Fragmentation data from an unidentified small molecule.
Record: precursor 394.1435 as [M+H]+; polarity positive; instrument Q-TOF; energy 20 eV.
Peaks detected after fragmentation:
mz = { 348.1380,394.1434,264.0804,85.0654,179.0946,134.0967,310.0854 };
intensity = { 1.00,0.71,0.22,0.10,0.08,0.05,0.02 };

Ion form [M+H]+; neutral M computed as 394.1435 - 1.0073 = 393.1362.
131 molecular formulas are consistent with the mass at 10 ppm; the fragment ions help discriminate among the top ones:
C16H17F2N7O3 +0.3 ppm, 100%
C26H19NO3 -0.7 ppm, 100%
C11H23N9O3S2 -0.8 ppm, 100%
C18H23N3O5S +1.0 ppm, 100%
C17H25ClFNO6 +2.0 ppm, 100%
The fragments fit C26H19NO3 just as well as C18H23N3O5S, but the true formula is C18H23N3O5S (+1.0 ppm, RDBE 9).
Explained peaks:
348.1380 C17H22N3O3S+, loss of formic acid (or H2O + CO) (CH2O2)
264.0804 C12H14N3O2S+, loss of C6H10O3
179.0946 C10H13NO2+, loss of C8H11N2O3S
134.0967 C9H12N+, loss of C9H12N2O5S
85.0654 C5H9O+, loss of C13H15N3O4S
Matched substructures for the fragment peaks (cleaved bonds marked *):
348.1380 *C(C)(C)c1ccc(NS(=O)(=O)c2cnn(C3CCOCC3)c2)cc1
264.0804 *n1cc(S(=O)(=O)Nc2ccc(C(*)(C)C)cc2)cn1
179.0946 *Nc1ccc(C(C)(C)C(=O)O)cc1
134.0967 *Nc1ccc(C(*)(C)C)cc1
With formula C18H23N3O5S, the structure that explains the spectrum is CC(C)(C(=O)O)c1ccc(NS(=O)(=O)c2cnn(C3CCOCC3)c2)cc1.
